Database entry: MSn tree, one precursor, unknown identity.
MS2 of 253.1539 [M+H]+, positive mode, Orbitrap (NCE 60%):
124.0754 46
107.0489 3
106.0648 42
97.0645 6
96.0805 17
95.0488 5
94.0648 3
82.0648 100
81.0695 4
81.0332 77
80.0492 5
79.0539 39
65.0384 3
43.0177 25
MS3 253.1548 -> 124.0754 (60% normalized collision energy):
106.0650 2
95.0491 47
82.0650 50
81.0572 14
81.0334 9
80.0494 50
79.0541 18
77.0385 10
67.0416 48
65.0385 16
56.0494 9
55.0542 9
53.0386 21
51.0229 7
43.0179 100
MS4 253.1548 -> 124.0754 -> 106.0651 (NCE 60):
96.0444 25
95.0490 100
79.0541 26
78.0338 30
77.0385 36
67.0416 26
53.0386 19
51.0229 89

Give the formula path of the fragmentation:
C13H21N2O3+ -(C6H11NO2)-> C7H10NO+ -(H2O)-> C7H8N+
1. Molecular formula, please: C13H20N2O3
2. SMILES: CC(=O)NCC(c1ccc(C)o1)N1CCOCC1
